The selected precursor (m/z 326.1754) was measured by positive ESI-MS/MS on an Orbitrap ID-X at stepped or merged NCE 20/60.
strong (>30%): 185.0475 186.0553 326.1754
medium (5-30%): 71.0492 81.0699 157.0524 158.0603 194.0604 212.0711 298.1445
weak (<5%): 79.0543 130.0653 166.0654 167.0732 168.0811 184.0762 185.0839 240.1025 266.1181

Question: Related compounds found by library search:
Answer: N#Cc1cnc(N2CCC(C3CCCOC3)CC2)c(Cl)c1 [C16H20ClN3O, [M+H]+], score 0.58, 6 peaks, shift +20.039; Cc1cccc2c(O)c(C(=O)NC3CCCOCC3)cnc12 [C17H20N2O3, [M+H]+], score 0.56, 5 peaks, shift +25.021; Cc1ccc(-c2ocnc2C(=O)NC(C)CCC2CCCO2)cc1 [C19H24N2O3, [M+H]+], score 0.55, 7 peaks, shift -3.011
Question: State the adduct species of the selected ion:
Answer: [M+H]+
Question: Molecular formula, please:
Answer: C20H23NO3
Question: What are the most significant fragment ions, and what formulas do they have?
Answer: 186.0553 C11H8NO2+; 185.0475 C11H7NO2+; 157.0524 C10H7NO+
Question: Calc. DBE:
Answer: 10
Question: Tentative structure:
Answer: n1c2c(cc3cc(C(=O)C4CCC(OC)CC4)ccc13)CCCO2
